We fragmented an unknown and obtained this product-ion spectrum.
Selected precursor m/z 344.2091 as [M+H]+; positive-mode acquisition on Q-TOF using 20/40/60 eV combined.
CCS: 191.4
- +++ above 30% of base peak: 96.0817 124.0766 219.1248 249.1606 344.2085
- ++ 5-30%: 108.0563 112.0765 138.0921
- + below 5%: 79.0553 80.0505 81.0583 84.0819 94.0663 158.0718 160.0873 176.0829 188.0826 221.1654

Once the [M+H]+ adduct is accounted for, M = 344.2091 - 1.0073 = 343.2018 Da.
Formula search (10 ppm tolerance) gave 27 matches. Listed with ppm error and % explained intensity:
C15H26FN5O3 -0.4 ppm, 99%
C16H30N3O3P -1.9 ppm, 98%
C9H27FN9O2P +2.6 ppm, 99%
C18H25N5O2 +2.9 ppm, 100%
Formula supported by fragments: C18H25N5O2, +2.9 ppm, RDBE 9.
My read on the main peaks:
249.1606 C14H21N2O2+, loss of C4H5N3
219.1248 C11H15N4O+, loss of C7H11NO
138.0921 C8H12NO+, loss of C10H14N4O
124.0766 C7H10NO+, loss of C11H16N4O
112.0765 C6H10NO+, loss of C12H16N4O
108.0563 C5H6N3+, loss of C13H20N2O2
96.0817 C6H10N+, loss of C12H16N4O2
Structural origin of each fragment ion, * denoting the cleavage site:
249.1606 *C(=O)C1CCN(Cc2ncc(C(C)(C)C)o2)CC1
219.1248 *CN1CCC(C(=O)Nc2ncccn2)CC1
138.0921 *Cc1ncc(C(C)(C)C)o1
124.0766 *c1ncc(C(C)(C)C)o1
Taken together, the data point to CC(C)(C)c1cnc(CN2CCC(C(=O)Nc3ncccn3)CC2)o1 (C18H25N5O2).
